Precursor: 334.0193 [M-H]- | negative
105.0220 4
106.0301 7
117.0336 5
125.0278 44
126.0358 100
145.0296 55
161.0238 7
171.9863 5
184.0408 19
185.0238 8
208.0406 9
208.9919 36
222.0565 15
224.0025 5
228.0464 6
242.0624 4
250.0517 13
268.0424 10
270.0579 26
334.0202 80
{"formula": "C15H10FNO5S", "fragments": "208.9919 C9H5O4S-, 145.0296 C9H5O2-, 126.0358 C6H5FNO-, 117.0336 C8H5O-, 106.0301 C6H4NO-", "rdbe": "11", "smiles": "O=c1ccc2cc(S(=O)(=O)Nc3cc(O)cc(F)c3)ccc2o1", "instrument": "Bruker timsTOF Pro 2", "collision_energy": "40 eV", "ccs": "171.5"}
